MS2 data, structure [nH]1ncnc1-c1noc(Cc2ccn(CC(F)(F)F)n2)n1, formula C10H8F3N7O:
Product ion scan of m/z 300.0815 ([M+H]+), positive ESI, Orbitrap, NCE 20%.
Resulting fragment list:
{(110.046 0.71); (163.048 0.10); (181.058 0.49); (191.042 0.22); (300.081 1.00)}
